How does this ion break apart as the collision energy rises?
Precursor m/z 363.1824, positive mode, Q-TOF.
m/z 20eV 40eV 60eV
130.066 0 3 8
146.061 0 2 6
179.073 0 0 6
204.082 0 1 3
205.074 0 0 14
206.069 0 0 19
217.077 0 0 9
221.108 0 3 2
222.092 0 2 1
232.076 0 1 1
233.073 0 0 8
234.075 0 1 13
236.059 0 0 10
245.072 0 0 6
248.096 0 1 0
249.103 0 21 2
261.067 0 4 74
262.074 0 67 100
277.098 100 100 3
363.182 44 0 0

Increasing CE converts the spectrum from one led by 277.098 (C17H13N2O2+) to one led by 262.074 (C16H10N2O2+).
ADDUCT	[M+H]+
FRAGMENTS	277.098 C17H13N2O2+, 262.074 C16H10N2O2+, 261.067 C16H9N2O2+, 249.103 C16H13N2O+, 236.059 C14H8N2O2+
FORMULA	C21H22N4O2
SMILES	c1c(C(=O)NC2CCNC2)c(-c2ccccc2OC)nn1-c1ccccc1
